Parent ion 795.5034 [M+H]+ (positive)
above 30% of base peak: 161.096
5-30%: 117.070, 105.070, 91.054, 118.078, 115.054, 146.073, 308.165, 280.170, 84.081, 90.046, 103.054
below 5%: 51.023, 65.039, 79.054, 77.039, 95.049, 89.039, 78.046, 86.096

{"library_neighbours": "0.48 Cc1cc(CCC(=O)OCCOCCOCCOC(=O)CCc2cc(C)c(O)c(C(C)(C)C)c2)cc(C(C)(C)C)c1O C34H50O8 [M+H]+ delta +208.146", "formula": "C43H66N6O8", "diagnostic_ions": "91.054 = benzyl/tropylium", "smiles": "CCN(CC)CCCCC(NC(=O)C(CC(C)C)NC(=O)C(C)NC(=O)C(Cc1ccccc1)NC(=O)c1ccc(C(C)(C)C)cc1)C(=O)NC(CO)C(=O)OC", "instrument": "Orbitrap ID-X, MSn scans merged into one pseudo-MS2", "collision_energy": "merged NCE 20/40/45/60"}
